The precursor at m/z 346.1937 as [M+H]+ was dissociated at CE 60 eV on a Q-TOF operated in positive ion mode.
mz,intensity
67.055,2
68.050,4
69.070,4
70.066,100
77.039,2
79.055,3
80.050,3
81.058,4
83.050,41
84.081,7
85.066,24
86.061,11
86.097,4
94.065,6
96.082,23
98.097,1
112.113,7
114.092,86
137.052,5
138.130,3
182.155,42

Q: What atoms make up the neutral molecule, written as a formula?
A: C19H24FN3O2
Q: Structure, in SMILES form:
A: Fc1ccccc1-c1noc(CN(CC2CCCO2)C2CCCC2)n1
Q: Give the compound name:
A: N-{[3-(2-fluorophenyl)-1,2,4-oxadiazol-5-yl]methyl}-N-[(oxolan-2-yl)methyl]cyclopentanamine
